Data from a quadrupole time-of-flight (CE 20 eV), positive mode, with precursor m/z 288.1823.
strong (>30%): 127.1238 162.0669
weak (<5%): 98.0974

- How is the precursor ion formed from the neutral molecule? [M+H]+
- Give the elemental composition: C15H21N5O
- Precursor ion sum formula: C15H22N5O+
- Fragment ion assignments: 162.0669 C8H8N3O+; 127.1238 C7H15N2+
- Which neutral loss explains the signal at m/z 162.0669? C7H14N2
- In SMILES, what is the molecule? O=C(Nc1cnc(C2CC2)nc1)N1CCN(C2CC2)CC1
- Identify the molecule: 4-cyclopropyl-N-(2-cyclopropylpyrimidin-5-yl)piperazine-1-carboxamide
